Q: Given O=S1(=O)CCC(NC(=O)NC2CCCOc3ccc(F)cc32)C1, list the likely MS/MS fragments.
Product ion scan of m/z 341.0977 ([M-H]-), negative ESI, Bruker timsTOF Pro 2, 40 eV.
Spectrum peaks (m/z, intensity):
BEGIN PEAKS
[63.9617]=44 <O2S->
[78.9851]=100 <CH3O2S->
[78.9892]=51
[96.0450]=6 <C5H6NO->
[111.0262]=75 <C6H4FO->
[138.0330]=35
[138.0358]=11 <C7H5FNO->
[180.0796]=9
[180.0852]=25
[206.0609]=4
END PEAKS
CCS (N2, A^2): 180.6
